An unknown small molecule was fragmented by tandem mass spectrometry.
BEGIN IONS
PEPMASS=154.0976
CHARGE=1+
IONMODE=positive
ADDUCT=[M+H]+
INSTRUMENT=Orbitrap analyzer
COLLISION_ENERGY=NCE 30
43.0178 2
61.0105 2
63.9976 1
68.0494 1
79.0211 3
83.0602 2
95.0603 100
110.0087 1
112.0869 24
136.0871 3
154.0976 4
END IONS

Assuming [M+H]+, what neutral mass results? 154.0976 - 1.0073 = 153.0903 Da.
One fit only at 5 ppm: C7H11N3O (error +0.7 ppm, ring plus double bond equivalents 4).
Candidate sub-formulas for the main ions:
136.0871 C7H10N3+, loss of water (H2O)
112.0869 C5H10N3+, loss of ketene (C2H2O)
95.0603 C5H7N2+, loss of C2H5NO
Candidate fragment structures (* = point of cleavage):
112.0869 *NCCc1cnc[nH]1
95.0603 *CCc1cnc[nH]1
npclassifier: Alkaloids; Histidine alkaloids; Imidazole alkaloids
Solution: N-Acetylhistamine (C7H11N3O), SMILES CC(=O)NCCc1cnc[nH]1.
